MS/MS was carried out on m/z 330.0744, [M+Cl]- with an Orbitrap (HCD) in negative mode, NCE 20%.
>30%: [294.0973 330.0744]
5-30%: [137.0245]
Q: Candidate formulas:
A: C12H19F2NO3S (-1.3 ppm), C13H12F3N5 (+1.8 ppm), C15H21NOS2 (-4.9 ppm); 12 CHNOPSFCl formulas within 5 ppm
Q: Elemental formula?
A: C12H19F2NO3S
Q: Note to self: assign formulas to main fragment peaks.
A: 294.0973 C12H18F2NO3S-
Q: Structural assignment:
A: CS(=O)(=O)C1(CNC(=O)C2CCCC(F)(F)C2)CC1
